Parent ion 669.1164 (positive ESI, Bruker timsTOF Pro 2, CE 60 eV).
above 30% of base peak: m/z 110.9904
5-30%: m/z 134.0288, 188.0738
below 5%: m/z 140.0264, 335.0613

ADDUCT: [2M+H]+
FRAGMENTS: 335.0613 C16H16ClN2O2S+, 140.0264 C7H7ClN+, 110.9904 C5H3OS+
FORMULA: C16H15ClN2O2S
SMILES: CN(C(=O)c1ccsc1)C1CCN(c2ccccc2Cl)C1=O
